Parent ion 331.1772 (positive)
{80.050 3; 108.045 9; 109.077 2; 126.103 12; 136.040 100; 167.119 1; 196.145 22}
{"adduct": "[M+H]+", "formula": "C17H22N4O3", "smiles": "Cc1ccc(C(=O)N2CCCC(c3noc(C(C)C)n3)C2)c(=O)[nH]1", "name": "6-methyl-3-{3-[5-(propan-2-yl)-1,2,4-oxadiazol-3-yl]piperidine-1-carbonyl}-1,2-dihydropyridin-2-one", "instrument": "Bruker timsTOF Pro 2", "collision_energy": "40 eV", "ccs": "176.6"}
